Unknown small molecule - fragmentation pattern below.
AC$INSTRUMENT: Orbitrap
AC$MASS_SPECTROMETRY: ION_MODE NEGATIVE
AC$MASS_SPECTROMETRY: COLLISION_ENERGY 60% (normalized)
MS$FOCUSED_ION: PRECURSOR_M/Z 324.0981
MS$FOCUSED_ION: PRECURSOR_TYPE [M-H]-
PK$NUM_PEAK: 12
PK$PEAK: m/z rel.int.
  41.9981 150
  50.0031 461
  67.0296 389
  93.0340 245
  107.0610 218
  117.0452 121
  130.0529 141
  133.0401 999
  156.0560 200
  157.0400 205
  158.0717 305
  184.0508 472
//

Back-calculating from [M-H]-, 324.0981 + 1.0073 yields a neutral mass of 325.1054 Da.
5 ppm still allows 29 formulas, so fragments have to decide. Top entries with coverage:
C12H16ClN7O2 -0.1 ppm, 100%
C11H16N7O3P +0.5 ppm, 100%
C10H12FN9O3 +2.0 ppm, 100%
C17H15N3O4 -2.7 ppm, 100%
Fragment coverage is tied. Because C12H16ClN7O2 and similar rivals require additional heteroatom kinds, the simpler C17H15N3O4 is chosen (-2.7 ppm; RDBE 12).
Assign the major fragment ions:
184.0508 C10H6N3O-, loss of C7H8O3
158.0717 C9H8N3-, loss of C8H6O4
93.0340 C6H5O-, loss of C11H9N3O3
67.0296 C3H3N2-, loss of C14H11NO4
50.0031 C3N-, loss of C14H14N2O4
Assigned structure Cc1ccc(CC(=O)Nc2cccc(-n3ccc(C(=O)O)n3)c2)o1; molecular formula C17H15N3O4.
